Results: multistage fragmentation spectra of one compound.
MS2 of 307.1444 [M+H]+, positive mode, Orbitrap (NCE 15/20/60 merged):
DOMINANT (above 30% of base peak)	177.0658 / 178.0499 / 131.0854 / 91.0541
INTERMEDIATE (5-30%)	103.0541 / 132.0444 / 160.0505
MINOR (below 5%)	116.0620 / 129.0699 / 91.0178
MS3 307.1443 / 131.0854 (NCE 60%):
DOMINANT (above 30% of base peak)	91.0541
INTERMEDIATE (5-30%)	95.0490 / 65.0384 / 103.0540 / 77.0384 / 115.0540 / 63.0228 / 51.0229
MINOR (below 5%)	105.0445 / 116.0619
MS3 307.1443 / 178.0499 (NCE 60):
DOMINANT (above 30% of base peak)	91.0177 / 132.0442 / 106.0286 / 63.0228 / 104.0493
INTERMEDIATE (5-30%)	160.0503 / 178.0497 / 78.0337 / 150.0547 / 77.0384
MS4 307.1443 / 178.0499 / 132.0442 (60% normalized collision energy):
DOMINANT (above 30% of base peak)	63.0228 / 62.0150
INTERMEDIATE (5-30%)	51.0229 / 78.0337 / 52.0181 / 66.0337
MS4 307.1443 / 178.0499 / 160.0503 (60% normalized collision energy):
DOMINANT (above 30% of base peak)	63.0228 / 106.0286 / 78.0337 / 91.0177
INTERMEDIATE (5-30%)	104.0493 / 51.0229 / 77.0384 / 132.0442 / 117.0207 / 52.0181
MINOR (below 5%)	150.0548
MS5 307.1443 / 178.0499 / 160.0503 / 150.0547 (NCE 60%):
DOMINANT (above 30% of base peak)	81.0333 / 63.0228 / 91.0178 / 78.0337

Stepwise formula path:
C19H19N2O2+, minus C9H8N2O2 gives C10H11+
{"formula": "C19H18N2O2", "smiles": "c12nc(C)oc1cccc2C(=O)NC1(c2ccccc2)CCC1"}
